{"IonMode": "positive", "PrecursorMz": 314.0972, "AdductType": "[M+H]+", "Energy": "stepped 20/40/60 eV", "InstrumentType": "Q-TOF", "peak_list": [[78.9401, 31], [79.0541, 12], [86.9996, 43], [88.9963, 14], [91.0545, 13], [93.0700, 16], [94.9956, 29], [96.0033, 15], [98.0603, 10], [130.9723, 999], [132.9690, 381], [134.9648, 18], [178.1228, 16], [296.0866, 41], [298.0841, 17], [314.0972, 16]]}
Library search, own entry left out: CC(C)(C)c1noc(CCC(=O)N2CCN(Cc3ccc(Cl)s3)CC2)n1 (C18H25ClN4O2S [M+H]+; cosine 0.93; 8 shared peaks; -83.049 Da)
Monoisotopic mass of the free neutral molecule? 313.0903
Predicted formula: C15H20ClNO2S
Write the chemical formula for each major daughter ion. 296.0866 C15H19ClNOS+; 130.9723 C5H4ClS+
Can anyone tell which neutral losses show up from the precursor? H2O (water) to 296.0866
Proposed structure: CN(Cc1ccc(Cl)s1)C(=O)CC1CC(O)C12CCC2
